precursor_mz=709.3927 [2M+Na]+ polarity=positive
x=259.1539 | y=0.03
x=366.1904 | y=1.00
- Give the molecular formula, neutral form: C18H25N5O2
- Which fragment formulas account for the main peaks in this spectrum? 366.1904 C18H25N5NaO2+
- What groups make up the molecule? amide, lactam, pyrazole
- Canonical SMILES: C(C)N1C(=O)CCC(CNC(=O)c2[nH]ccc2C)C1c1cnn(C)c1
- Instrument: Bruker timsTOF Pro 2
- CE: 20/40/60 eV combined
- Collision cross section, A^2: 274.7
